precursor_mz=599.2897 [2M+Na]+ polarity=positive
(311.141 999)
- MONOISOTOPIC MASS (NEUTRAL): 288.1508
- What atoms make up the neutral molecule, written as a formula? C13H24N2O3S
- Which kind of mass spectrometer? Bruker timsTOF Pro 2
- Which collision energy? 20/40/60 eV combined
- CCS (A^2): 236.1
